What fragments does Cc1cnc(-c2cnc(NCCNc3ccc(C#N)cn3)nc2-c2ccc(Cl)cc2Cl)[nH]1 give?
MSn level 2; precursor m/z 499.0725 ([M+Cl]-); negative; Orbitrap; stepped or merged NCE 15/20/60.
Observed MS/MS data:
Dominant (over 30%): [282.054; 427.118]
Intermediate (5 to 30%): [118.041; 255.043; 463.095; 499.071]
